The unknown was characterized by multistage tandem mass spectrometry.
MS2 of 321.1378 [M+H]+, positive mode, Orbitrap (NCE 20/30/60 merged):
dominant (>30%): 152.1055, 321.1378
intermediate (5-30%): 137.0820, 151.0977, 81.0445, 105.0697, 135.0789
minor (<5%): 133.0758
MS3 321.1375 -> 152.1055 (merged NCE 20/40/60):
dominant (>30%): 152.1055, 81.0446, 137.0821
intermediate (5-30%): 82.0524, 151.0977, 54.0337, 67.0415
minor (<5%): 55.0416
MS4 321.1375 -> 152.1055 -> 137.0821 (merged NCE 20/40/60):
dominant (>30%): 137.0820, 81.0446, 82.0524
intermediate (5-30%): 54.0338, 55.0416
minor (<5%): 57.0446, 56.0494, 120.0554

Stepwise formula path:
C15H21N4O2S+ -(C8H9O2S)-> C7H12N4+ -(CH3)-> C6H9N4+
Formula: C15H20N4O2S
Smiles: Cc1ccc(S(=O)(=O)NCc2ccnc(N(C)C)n2)cc1C
